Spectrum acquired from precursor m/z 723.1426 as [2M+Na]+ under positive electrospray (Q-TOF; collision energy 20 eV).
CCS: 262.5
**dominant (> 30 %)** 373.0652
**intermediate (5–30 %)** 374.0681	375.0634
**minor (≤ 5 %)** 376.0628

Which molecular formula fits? C16H18N2O3S2
